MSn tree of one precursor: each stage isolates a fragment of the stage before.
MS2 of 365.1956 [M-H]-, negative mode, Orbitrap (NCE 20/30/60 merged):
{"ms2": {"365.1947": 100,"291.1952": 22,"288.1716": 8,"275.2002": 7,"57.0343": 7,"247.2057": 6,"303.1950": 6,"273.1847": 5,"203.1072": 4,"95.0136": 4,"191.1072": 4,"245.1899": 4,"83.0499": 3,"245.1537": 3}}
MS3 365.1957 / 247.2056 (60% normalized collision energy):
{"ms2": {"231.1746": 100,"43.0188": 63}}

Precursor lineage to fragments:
C20H29O6-, minus C3H2O5 gives C17H27O-
Give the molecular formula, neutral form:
C20H30O6
Ontology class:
Dihydrofurans / Furanones
Which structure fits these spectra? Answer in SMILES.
CC1CCC2(C)C(CC(O)C(O)C23CO3)C1(C)CCC1=CC(=O)OC1O
